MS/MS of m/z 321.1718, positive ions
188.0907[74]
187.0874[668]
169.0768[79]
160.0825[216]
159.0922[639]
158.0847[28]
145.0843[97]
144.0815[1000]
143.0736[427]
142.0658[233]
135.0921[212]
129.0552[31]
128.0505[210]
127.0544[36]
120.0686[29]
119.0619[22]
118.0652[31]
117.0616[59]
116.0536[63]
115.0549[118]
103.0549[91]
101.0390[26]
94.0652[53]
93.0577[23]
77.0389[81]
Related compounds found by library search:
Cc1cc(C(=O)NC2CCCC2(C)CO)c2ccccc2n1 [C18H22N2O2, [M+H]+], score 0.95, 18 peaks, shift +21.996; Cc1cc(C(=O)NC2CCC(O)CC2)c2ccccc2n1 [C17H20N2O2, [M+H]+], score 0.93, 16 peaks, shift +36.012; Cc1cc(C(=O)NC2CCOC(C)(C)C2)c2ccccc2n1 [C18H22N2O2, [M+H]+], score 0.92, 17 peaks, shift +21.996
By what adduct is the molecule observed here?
[M+H]+
What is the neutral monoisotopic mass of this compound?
320.1637
Candidate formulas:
C19H20N4O (+2.5 ppm), C15H25FO6 (+3.1 ppm), C10H23F3N4O4 (-8.2 ppm); 30 CHNOPSFCl formulas within 10 ppm
What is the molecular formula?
C19H20N4O
Annotate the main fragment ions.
187.0874 C11H11N2O+, 159.0922 C10H11N2+, 144.0815 C10H10N+, 143.0736 C10H9N+, 142.0658 C10H8N+, 135.0921 C8H11N2+, 128.0505 C9H6N+, 77.0389 C6H5+
Neutral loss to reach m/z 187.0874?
C8H10N2
Which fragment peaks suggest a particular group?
77.0389 = phenyl
Substructure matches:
amide; benzene ring; pyridine; pyrazole
Propose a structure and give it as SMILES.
Cc1cc(C(=O)NC2CCCc3c2cnn3C)c2ccccc2n1
Instrument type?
Bruker timsTOF Pro 2
Energy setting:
60 eV
CCS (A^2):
184.8
